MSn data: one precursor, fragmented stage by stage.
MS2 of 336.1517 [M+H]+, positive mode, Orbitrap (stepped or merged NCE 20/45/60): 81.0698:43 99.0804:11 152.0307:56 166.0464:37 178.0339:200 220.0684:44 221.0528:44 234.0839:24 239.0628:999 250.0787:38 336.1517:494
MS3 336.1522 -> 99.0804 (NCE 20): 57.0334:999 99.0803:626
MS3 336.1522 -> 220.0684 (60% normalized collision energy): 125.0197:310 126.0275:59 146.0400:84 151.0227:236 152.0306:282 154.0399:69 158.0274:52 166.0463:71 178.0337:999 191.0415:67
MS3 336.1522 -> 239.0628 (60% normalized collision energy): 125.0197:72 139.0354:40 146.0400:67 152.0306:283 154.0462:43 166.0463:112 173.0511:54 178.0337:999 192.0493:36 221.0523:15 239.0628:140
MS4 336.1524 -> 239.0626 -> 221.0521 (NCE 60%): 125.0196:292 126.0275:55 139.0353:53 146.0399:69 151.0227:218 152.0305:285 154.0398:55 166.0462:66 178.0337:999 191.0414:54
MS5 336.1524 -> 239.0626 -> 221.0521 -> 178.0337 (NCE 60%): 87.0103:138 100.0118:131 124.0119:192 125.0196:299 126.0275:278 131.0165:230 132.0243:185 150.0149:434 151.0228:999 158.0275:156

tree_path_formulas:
C17H20F2N3O2+ -(C11H9F2N3O)-> C6H11O+
C17H20F2N3O2+ -(C6H12O2)-> C11H8F2N3+
Q: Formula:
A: C17H19F2N3O2
Q: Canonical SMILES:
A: n1(-c2ccc(F)cc2F)nc(C(=O)NCC2CCCOC2)cc1C
